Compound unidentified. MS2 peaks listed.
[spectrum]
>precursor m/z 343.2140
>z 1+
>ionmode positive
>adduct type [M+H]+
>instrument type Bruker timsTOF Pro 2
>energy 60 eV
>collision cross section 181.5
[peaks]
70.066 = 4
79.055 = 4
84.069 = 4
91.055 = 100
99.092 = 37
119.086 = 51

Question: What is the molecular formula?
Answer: C19H26N4O2
Question: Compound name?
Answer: 3-methyl-1-{4-[(5-methyl-1,2,4-oxadiazol-3-yl)methyl]piperazin-1-yl}-3-phenylbutan-1-one
Question: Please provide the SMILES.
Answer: Cc1nc(CN2CCN(C(=O)CC(C)(C)c3ccccc3)CC2)no1
